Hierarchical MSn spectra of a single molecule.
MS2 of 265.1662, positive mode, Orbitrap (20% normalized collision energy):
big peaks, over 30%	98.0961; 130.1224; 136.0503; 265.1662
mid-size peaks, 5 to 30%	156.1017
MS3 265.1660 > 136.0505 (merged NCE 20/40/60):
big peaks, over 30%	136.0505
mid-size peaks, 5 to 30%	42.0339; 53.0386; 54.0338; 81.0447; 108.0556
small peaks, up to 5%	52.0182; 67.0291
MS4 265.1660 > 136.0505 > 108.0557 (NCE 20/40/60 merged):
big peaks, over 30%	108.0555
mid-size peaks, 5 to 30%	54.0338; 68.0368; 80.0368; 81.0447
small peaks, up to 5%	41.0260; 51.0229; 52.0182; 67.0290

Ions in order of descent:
C13H21N4O2+ -(C7H15NO)-> C6H6N3O+ -(CO)-> C5H6N3+
adduct: [M+H]+
formula: C13H20N4O2
smiles: COC1(C)CCCN(C(=O)Nc2ccnnc2C)C1
